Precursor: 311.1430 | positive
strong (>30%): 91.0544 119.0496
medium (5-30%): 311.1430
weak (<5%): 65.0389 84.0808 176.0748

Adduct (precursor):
[M+H]+
Give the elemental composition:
C15H22N2O3S
Groups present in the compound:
amide; sulfonamide; benzene ring; piperidine
Assigned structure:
CCS(=O)(=O)N1CCC(NC(=O)c2cccc(C)c2)CC1
What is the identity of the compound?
N-[1-(ethanesulfonyl)piperidin-4-yl]-3-methylbenzamide
Instrument:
Bruker timsTOF Pro 2
CE:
stepped 20/40/60 eV
CCS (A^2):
168.9
